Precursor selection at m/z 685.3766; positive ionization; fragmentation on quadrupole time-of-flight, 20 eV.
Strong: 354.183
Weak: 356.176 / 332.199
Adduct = [2M+Na]+
Formula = C15H29N3O3S
